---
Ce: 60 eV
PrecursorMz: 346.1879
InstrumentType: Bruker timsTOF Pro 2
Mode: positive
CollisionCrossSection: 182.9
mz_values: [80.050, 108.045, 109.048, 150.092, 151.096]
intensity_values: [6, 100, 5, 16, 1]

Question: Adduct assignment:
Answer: [M+H]+
Question: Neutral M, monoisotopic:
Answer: 345.1801
Question: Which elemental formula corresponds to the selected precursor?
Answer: C17H24N5O3+
Question: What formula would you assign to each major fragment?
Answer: 150.092 C9H12NO+; 108.045 C6H6NO+; 80.050 C5H6N+
Question: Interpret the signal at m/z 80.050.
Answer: C5H6N+
Question: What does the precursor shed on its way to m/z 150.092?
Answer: C8H12N4O2
Question: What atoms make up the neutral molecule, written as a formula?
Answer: C17H23N5O3
Question: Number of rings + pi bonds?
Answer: 9
Question: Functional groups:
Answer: amide, aniline nitrogen, pyrrolidine
Question: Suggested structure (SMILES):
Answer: Cc1c(C(=O)N2CC3COCC3(c3nnc(N)o3)C2)ccn1C(C)C
